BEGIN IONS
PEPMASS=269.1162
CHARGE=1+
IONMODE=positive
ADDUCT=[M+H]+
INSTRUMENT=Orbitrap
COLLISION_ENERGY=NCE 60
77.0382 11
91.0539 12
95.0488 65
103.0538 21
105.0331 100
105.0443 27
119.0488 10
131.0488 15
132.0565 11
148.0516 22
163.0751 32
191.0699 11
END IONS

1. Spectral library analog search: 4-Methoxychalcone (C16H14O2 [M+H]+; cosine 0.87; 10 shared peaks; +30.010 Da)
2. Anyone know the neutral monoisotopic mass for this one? 268.1099
3. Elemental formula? C17H16O3
4. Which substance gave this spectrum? 3,4-Dimethoxychalcone
5. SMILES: COc1ccc(C=CC(=O)c2ccccc2)cc1OC
